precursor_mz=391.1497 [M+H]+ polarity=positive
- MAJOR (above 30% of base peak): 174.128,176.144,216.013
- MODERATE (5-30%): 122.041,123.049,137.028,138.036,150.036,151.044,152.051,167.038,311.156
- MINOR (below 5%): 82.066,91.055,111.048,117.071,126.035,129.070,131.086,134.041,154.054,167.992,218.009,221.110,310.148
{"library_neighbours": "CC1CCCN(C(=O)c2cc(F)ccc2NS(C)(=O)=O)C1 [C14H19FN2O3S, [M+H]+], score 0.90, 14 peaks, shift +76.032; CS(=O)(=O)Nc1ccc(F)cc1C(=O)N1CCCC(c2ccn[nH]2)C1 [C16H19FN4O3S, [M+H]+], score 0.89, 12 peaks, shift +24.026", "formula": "C20H23FN2O3S", "groups": "amide; aniline nitrogen; sulfonamide; benzene ring; piperidine; aryl fluoride", "smiles": "CS(=O)(=O)Nc1ccc(F)cc1C(=O)N1CCC(Cc2ccccc2)CC1", "instrument": "Bruker timsTOF Pro 2", "collision_energy": "40 eV", "ccs": "188.0"}
